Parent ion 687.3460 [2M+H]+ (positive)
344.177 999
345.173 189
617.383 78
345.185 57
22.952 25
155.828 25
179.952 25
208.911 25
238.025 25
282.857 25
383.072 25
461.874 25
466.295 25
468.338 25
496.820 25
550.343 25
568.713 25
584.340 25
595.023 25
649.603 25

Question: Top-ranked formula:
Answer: C19H22FN3O2
Question: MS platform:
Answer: Bruker timsTOF Pro 2
Question: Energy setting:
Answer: 20 eV
Question: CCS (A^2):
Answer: 256.0
